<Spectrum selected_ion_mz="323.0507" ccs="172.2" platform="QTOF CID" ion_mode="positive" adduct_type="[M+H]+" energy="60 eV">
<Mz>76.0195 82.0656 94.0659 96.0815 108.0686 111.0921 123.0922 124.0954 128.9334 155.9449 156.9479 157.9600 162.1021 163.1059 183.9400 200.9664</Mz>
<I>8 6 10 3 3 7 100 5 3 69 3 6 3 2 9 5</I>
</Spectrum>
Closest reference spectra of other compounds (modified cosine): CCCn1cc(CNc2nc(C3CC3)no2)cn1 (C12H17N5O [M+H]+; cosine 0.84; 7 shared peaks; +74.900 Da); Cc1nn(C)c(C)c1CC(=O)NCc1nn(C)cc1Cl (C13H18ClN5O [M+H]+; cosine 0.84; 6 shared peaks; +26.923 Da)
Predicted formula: C13H15BrN4O
Can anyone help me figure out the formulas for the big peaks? 200.9664 C6H6BrN2O+; 183.9400 C6H3BrNO+; 157.9600 C5H5BrN+; 155.9449 C5H3BrN+; 123.0922 C7H11N2+; 111.0921 C6H11N2+; 94.0659 C6H8N+; 76.0195 C5H2N+
Structure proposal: Cc1nn(C)c(C)c1CNC(=O)c1cncc(Br)c1
